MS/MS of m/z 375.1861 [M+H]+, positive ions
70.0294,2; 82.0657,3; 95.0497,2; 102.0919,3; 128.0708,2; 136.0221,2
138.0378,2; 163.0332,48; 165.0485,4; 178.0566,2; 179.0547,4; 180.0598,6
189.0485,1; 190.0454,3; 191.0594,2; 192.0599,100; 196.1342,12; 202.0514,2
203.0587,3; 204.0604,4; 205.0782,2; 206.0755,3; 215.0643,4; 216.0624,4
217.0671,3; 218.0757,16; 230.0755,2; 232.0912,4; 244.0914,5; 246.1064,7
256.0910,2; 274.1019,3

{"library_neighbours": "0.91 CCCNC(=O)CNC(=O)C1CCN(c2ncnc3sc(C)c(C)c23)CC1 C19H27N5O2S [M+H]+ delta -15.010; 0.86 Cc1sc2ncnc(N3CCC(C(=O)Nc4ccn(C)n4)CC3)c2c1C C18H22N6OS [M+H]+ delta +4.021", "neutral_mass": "374.1776", "candidate_formulas": "C14H30O11 (0.0 ppm), C17H33Cl2FO3 (-0.7 ppm), C24H23FN2O (-1.7 ppm), C19H26N4O2S (+3.1 ppm); 78 CHNOPSFCl formulas within 10 ppm", "formula": "C19H26N4O2S", "name": "4-(1-{5,6-dimethylthieno[2,3-d]pyrimidin-4-yl}piperidine-4-carbonyl)-2-methylmorpholine", "smiles": "Cc1sc2ncnc(N3CCC(C(=O)N4CCOC(C)C4)CC3)c2c1C", "instrument": "Bruker timsTOF Pro 2", "collision_energy": "60 eV", "ccs": "190.5"}
